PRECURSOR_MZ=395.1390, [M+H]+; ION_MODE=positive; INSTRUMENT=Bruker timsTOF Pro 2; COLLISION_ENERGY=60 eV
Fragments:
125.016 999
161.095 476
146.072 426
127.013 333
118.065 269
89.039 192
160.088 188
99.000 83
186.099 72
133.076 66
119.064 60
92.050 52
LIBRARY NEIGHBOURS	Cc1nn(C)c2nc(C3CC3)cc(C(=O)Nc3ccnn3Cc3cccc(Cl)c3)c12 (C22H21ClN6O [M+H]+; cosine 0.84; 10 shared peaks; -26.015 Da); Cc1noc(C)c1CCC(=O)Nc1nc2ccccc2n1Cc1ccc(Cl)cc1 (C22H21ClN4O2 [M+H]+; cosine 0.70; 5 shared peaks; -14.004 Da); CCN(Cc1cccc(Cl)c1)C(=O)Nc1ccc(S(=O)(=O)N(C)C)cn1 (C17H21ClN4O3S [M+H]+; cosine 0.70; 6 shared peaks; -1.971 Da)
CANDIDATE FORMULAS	C20H19ClN6O (+2.1 ppm), C13H21F2N6O4P (-3.2 ppm), C10H22F4N8S2 (-7.0 ppm), C21H22N4S2 (+8.0 ppm), C11H27N2O11P (-8.9 ppm); 156 CHNOPSFCl formulas within 10 ppm
FORMULA	C20H19ClN6O
DIAGNOSTIC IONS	125.016 = chlorobenzyl
SMILES	Cc1cc(C(=O)Nc2ccnn2Cc2cccc(Cl)c2)c2c(C)nn(C)c2n1
